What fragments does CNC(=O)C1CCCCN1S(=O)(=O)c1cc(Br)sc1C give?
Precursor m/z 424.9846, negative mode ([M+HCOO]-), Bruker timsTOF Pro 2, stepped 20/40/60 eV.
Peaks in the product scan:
78.919 49 Br-
125.001 7
141.103 36 C7H13N2O-
205.064 11 C7H13N2O3S-
235.092 16
265.953 6
299.051 100 C12H15N2O3S2-
